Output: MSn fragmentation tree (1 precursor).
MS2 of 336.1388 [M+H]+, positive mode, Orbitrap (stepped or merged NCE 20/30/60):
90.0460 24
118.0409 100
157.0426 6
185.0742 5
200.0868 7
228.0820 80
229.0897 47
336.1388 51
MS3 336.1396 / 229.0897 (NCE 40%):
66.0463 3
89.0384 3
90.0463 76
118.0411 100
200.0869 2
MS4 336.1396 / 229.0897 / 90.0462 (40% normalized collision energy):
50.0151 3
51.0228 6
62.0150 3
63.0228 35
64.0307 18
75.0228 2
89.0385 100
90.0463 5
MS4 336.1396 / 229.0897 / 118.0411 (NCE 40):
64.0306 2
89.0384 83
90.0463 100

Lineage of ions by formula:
C21H19FNO2+, minus C7H7O gives C14H12FNO+, minus C7H6FNO gives C7H6+
C21H19FNO2+, minus C7H7O gives C14H12FNO+, minus C6H6FN gives C8H6O+
Neutral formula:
C21H18FNO2
Which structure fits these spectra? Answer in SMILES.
c1ccc(C)cc1OCc1ccc(C(=O)Nc2ccc(F)cc2)cc1
